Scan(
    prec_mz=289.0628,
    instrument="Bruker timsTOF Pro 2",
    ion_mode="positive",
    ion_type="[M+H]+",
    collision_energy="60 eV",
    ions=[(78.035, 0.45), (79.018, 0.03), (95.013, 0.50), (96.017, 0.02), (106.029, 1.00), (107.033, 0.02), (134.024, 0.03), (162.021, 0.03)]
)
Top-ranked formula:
C14H9FN2O4
Structural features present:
amide, phenol, benzene ring, furan, aryl fluoride
Structure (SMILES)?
O=C(Nc1cc(F)ccc1O)c1ncoc1-c1ccco1
What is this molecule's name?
N-(5-fluoro-2-hydroxyphenyl)-5-(furan-2-yl)-1,3-oxazole-4-carboxamide
